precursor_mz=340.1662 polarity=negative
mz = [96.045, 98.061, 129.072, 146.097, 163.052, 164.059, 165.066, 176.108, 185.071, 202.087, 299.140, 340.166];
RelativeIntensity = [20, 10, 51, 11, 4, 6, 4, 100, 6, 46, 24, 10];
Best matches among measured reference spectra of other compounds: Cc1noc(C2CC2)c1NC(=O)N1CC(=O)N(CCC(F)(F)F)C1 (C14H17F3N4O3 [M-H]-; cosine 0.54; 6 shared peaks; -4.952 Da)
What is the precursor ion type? [M-H]-
Computed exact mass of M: 341.1739
Formula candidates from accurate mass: C16H27ClF3NO (+0.4 ppm), C19H23N3O3 (-1.4 ppm), C14H23F4N3O2 (+2.5 ppm), C17H28NO4P (-6.2 ppm), C16H33Cl2NS (+7.0 ppm); 42 CHNOPSFCl formulas within 10 ppm
Formula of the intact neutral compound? C19H23N3O3
Characteristic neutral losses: C2H3N (acetonitrile) to 299.140
Structure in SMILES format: Cc1noc(C2CC2)c1NC(=O)NC(c1ccccc1)C1CCCO1
What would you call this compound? 3-(5-cyclopropyl-3-methyl-1,2-oxazol-4-yl)-1-[(oxolan-2-yl)(phenyl)methyl]urea
Instrument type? Bruker timsTOF Pro 2
CE: 20/40/60 eV combined
CCS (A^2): 196.8
